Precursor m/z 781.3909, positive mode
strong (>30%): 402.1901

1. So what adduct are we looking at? [2M+Na]+
2. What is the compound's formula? C21H25N5O2
3. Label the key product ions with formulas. 402.1901 C21H25N5NaO2+
4. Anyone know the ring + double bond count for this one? 12
5. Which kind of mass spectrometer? Bruker timsTOF Pro 2
6. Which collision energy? stepped 20/40/60 eV
7. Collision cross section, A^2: 281.8
